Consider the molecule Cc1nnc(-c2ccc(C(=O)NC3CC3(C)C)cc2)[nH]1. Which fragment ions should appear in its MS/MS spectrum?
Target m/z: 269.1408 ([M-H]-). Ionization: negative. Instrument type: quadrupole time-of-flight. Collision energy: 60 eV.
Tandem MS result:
mz,intensity
157.065,100
115.030,82
114.036,14
142.041,14
183.068,11
88.032,5
102.035,4
